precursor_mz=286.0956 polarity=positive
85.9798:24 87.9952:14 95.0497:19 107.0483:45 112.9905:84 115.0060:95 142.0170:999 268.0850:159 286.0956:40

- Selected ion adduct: [M+H]+
- Formula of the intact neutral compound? C12H16ClN3O3
- Give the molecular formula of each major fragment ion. 268.0850 C12H15ClN3O2+; 142.0170 C5H5ClN3+; 115.0060 C4H4ClN2+; 112.9905 C4H2ClN2+; 107.0483 C7H7O+
- Neutral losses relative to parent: H2O (water) to 268.0850
- Functional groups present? carboxylic acid; pyrimidine; aryl chloride
- Structure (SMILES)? O=C(O)C(CNc1ncc(Cl)cn1)C1CCOCC1
- Instrument: Bruker timsTOF Pro 2
- Which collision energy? stepped 20/40/60 eV
- Collision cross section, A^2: 164.6
